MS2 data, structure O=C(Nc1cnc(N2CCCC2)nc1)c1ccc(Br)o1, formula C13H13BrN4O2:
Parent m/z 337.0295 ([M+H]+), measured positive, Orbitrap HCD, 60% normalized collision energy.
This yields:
+++ (over 30%): m/z 124.0504 [C5H6N3O+], 132.0556 [C7H6N3+], 149.0457 [C6H5N4O+], 159.0665 [C8H7N4+], 172.9234 [C5H2BrO2+], 187.0615 [C9H7N4O+], 191.0927 [C9H11N4O+], 215.0565 [C10H7N4O2+], 294.9828 [C10H8BrN4O2+], 335.0139
++ (5 to 30%): m/z 55.0542 [C4H7+], 70.0650 [C4H8N+], 105.0446 [C6H5N2+], 137.0457 [C5H5N4O+], 138.1025, 164.0818, 189.0771 [C9H9N4O+], 201.1135 [C11H13N4+], 229.1086 [C12H13N4O+], 337.0294 [C13H14BrN4O2+]
